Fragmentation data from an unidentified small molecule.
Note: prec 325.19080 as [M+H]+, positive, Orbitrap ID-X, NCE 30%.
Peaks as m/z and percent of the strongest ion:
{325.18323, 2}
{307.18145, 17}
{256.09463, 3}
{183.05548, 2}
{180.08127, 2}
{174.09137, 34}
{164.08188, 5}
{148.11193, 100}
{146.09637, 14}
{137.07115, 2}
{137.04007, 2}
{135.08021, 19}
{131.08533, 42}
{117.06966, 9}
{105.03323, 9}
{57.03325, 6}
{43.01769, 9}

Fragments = 307.18145 C20H23N2O+; 174.09137 C11H12NO+; 148.11193 C10H14N+; 146.09637 C10H12N+; 135.08021 C9H11O+; 131.08533 C10H11+; 105.03323 C7H5O+; 43.01769 C2H3O+
Neutral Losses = H2O (water) to 307.18145
Formula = C20H24N2O2
Smiles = CC(O)c1ccc(CNC(=O)N2CCC(c3ccccc3)C2)cc1
